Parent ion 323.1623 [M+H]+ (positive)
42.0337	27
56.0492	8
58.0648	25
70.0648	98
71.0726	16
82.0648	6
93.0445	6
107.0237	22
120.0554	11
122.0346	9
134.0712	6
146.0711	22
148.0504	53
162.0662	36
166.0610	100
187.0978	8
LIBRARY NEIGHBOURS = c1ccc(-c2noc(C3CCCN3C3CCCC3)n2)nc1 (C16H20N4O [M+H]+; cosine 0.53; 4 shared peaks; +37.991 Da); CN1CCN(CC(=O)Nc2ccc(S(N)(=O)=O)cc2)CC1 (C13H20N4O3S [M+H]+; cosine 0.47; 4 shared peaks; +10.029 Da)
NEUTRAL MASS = 322.1542
CANDIDATE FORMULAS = C19H21F3O (+1.8 ppm), C17H18N6O (+2.5 ppm), C11H20F2N6O3 (-4.6 ppm); 19 CHNOPSFCl formulas within 5 ppm
FORMULA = C17H18N6O
FRAGMENTS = 146.0711 C8H8N3+, 120.0554 C6H6N3+, 82.0648 C5H8N+, 71.0726 C4H9N+, 70.0648 C4H8N+, 58.0648 C3H8N+, 56.0492 C3H6N+, 42.0337 C2H4N+
SMILES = CN1CCN(c2ncncc2-c2nc(-c3ccccc3)no2)CC1
INSTRUMENT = Orbitrap ID-X
COLLISION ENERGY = 60% (normalized)
